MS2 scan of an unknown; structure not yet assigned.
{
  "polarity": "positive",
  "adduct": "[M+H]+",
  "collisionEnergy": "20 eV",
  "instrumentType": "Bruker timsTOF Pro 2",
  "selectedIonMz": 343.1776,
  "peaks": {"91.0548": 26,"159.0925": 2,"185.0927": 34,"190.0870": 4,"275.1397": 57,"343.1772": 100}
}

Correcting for [M+H]+, the parent compound comes out at 343.1776 - 1.0073 = 342.1703 Da.
Searched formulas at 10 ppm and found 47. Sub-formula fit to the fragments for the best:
C15H23FN4O4 0.0 ppm, 100%
C11H22N10OS +1.3 ppm, 100%
C18H22N4O3 +3.3 ppm, 100%
C13H23ClN8O +5.8 ppm, 100%
Candidate C18H22N4O3 preferred (+3.3 ppm, RDBE 10); candidates such as C15H23FN4O4 achieve the same coverage only with more heteroatom kinds.
With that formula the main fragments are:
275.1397 C15H19N2O3+, loss of C3H4N2
190.0870 C11H12NO2+, loss of C7H11N3O
185.0927 C8H13N2O3+, loss of C10H10N2
91.0548 C7H7+, loss of C11H16N4O3; benzyl/tropylium
Interpreted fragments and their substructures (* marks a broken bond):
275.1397 *CCCNC(=O)C1COCC(=O)N1Cc1ccccc1
190.0870 *C1COCC(=O)N1Cc1ccccc1
91.0548 *Cc1ccccc1
These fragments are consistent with 4-benzyl-5-oxo-N-[3-(1H-pyrazol-1-yl)propyl]morpholine-3-carboxamide, C18H22N4O3 (O=C(NCCCn1cccn1)C1COCC(=O)N1Cc1ccccc1).
